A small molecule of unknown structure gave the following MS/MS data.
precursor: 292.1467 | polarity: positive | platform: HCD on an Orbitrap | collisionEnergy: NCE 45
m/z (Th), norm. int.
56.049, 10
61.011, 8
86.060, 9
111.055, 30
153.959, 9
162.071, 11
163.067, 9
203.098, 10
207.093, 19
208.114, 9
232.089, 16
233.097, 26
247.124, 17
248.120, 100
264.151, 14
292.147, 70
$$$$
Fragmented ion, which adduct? [M+H]+
State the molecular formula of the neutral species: C15H18FN3O2
Tentative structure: CC1CC(=O)NN=C1c1ccc(N2CCOCC2)c(F)c1
